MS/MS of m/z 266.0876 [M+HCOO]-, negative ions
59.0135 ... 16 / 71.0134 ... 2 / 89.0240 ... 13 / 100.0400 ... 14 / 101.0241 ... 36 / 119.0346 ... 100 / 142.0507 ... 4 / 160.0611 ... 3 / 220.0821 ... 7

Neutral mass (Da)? 221.0899
Possible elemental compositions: C8H15NO6 (-2.4 ppm), C7H10F3N5 (+2.6 ppm), C9H16FNO2S (+3.7 ppm)
Which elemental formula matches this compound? C8H15NO6
In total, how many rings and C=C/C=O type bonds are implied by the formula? 2
Functional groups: amide; alcohol
Elucidated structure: CC(=O)NC1C(O)OC(CO)C(O)C1O
Reported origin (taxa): Homo sapiens, Escherichia coli and 1 more
Instrument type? Orbitrap ID-X
CE: NCE 15%
